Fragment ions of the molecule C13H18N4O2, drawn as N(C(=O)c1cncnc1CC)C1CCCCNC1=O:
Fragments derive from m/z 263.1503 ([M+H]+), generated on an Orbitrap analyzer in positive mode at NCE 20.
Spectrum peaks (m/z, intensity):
69.0695:20 [C5H9+]
84.0804:167 [C5H10N+]
112.0753:79 [C6H10NO+]
129.1018:1000 [C6H13N2O+]
135.0549:375 [C7H7N2O+]
245.1394:191 [C13H17N4O+]
263.1501:662 [C13H19N4O2+]
